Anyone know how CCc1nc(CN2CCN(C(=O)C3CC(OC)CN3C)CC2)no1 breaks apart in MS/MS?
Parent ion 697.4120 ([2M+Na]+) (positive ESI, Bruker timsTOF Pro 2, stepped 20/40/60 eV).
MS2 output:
82.066(2) <C5H8N+>,
114.092(26) <C6H12NO+>,
240.172(13),
304.174(3) <C13H23N5NaO2+>,
360.201(100) <C16H27N5NaO3+>,
697.413(6)
CCS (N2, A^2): 270.2
